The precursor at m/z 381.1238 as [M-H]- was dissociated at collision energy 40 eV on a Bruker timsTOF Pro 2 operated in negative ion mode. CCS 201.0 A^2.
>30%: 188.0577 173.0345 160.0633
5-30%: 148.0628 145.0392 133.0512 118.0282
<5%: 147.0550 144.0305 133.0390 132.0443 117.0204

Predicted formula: C19H19ClN6O. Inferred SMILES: CN(CC(=O)N1CC=C(c2ccccc2Cl)CC1)c1ncnc2nc[nH]c12.
